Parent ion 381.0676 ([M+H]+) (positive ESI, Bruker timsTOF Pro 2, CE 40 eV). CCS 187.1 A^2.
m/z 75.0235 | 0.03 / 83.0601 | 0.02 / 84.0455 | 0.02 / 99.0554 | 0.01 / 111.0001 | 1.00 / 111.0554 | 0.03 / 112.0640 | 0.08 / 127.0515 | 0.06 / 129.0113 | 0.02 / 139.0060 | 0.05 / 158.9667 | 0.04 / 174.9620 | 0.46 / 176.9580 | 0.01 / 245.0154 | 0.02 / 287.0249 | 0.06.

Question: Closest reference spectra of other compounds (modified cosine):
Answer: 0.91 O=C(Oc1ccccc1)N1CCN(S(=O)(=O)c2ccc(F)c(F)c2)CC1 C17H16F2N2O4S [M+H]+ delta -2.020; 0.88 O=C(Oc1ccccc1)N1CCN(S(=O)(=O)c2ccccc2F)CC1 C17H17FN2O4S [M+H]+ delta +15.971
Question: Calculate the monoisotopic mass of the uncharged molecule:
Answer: 380.0598
Question: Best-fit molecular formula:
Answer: C17H17ClN2O4S
Question: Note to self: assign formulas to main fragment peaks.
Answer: 174.9620 C6H4ClO2S+; 112.0640 C5H8N2O+; 111.0001 C6H4Cl+
Question: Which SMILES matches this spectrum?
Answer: O=C(Oc1ccccc1)N1CCN(S(=O)(=O)c2cccc(Cl)c2)CC1
